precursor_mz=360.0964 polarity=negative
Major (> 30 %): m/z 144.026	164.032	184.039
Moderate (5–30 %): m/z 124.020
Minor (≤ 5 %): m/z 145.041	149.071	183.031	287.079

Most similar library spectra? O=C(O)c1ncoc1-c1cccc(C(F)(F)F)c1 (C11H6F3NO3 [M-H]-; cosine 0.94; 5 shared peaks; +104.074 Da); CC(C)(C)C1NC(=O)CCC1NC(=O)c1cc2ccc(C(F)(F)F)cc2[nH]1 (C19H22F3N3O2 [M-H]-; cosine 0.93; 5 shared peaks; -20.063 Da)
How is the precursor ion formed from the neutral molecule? [M-H]-
Give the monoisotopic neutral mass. 361.1038
Elemental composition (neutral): C18H14F3N3O2
Proposed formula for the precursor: C18H13F3N3O2-
Which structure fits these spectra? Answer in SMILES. O=C(Nc1cnc2c(c1)COCC2)c1cc2ccc(C(F)(F)F)cc2[nH]1
Instrument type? Bruker timsTOF Pro 2
Energy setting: 60 eV
Collision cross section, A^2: 185.4
